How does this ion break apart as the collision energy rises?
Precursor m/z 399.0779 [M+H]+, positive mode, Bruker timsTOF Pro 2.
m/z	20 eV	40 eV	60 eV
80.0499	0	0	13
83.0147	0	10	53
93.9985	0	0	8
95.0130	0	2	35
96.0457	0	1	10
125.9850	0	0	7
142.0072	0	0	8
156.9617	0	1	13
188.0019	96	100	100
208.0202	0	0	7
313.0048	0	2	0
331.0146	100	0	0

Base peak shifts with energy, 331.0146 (C12H12ClN2O5S+) first, then 188.0019 (C6H6NO4S+) at the top of the ramp.
State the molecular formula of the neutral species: C17H19ClN2O5S. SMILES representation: CNS(=O)(=O)c1cc(C(=O)Nc2cc(Cl)ccc2OCC2CCC2)co1.
